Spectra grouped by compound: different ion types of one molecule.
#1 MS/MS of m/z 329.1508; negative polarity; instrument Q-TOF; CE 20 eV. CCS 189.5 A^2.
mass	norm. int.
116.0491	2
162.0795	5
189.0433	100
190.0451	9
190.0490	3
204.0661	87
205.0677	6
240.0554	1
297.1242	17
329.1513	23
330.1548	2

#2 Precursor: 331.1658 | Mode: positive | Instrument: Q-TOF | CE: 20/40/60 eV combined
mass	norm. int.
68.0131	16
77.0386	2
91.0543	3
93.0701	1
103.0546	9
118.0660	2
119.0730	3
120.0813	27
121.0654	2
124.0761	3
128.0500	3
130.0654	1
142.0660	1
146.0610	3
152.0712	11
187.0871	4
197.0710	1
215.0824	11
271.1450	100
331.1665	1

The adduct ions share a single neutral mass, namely 330.1581 from 329.1508 as [M-H]-, 330.1585 from 331.1658 as [M+H]+.
Q: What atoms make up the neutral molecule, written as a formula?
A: C18H22N2O4
Q: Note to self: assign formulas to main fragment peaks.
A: from the [M+H]+ precursor, 271.1450 C16H19N2O2+; 215.0824 C12H11N2O2+; 152.0712 C8H10NO2+; 120.0813 C8H10N+; 68.0131 C3H2NO+
Q: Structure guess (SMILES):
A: CCC(C)c1cc(C(=O)NC(Cc2ccccc2)C(=O)OC)on1
